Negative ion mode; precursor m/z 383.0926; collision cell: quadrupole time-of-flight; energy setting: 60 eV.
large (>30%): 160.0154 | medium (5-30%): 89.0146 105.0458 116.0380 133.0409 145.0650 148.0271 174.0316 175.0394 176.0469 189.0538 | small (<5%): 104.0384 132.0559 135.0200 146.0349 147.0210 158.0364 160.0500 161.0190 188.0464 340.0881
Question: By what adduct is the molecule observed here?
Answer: [M-H]-
Question: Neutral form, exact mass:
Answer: 384.0989
Question: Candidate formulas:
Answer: C19H17ClN4O3 (+2.5 ppm), C18H25O3PS2 (+4.2 ppm), C11H24ClF2N2O6P (-7.8 ppm); 175 CHNOPSFCl formulas within 10 ppm
Question: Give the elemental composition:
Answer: C19H17ClN4O3
Question: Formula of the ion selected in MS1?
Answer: C19H16ClN4O3-
Question: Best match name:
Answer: N-{[1-(4-chlorophenyl)cyclopropyl]methyl}-2-hydroxy-5-methyl-4-oxo-3H,4H-pyrido[2,3-d]pyrimidine-7-carboxamide
Question: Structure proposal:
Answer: Cc1cc(C(=O)NCC2(c3ccc(Cl)cc3)CC2)nc2nc(O)[nH]c(=O)c12
